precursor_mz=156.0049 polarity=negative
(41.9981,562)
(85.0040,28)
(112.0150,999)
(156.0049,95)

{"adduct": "[M-H]-", "formula": "C4H3N3O4", "precursor_ion": "C4H2N3O4-", "fragments": "112.0150 C3H2N3O2-, 41.9981 CNO-", "neutral_losses": "CO2 (carbon dioxide) to 112.0150", "diagnostic_ions": "41.9981 = cyanate", "class": "Triazines / Triazinones", "smiles": "O=C(O)c1nc(=O)[nH]c(=O)[nH]1", "name": "Oxonic Acid", "instrument": "Orbitrap ID-X", "collision_energy": "merged NCE 15/20/60"}
